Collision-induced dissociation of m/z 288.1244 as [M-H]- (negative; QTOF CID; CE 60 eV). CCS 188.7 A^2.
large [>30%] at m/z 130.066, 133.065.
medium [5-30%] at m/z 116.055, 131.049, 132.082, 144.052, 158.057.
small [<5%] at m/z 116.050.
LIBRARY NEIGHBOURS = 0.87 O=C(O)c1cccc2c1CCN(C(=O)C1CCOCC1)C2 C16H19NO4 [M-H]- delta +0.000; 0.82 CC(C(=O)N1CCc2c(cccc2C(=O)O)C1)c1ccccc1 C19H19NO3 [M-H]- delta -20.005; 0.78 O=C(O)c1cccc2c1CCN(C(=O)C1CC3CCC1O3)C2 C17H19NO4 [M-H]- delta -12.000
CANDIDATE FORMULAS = C16H19NO4 (+0.9 ppm), C9H19N7O2S (-1.4 ppm), C13H20FNO5 (-3.0 ppm); 21 CHNOPSFCl formulas within 10 ppm
FORMULA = C16H19NO4
FRAGMENTS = 133.065 C9H9O-; 132.082 C9H10N-; 131.049 C9H7O-; 130.066 C9H8N-; 116.050 C8H6N-
SMILES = O=C(O)c1cccc2c1CCN(C(=O)C1CCCOC1)C2
